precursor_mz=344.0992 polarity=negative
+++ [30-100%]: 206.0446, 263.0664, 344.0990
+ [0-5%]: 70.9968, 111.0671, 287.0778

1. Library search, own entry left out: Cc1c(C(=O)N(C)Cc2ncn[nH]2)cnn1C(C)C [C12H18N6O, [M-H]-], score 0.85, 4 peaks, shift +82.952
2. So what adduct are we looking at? [M-H]-
3. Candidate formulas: C16H16FN5OS (+1.5 ppm), C12H25Cl2N3O2S (+5.9 ppm), C13H22F3NO2S2 (+6.0 ppm); 72 CHNOPSFCl formulas within 10 ppm
4. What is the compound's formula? C16H16FN5OS
5. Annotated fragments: 263.0664 C13H12FN2OS-, 206.0446 C11H9FNS-
6. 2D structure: Cc1nc(Cc2ccc(F)cc2)sc1C(=O)N(C)Cc1nnc[nH]1
7. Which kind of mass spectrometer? Bruker timsTOF Pro 2
8. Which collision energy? 20 eV
9. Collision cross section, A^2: 181.0
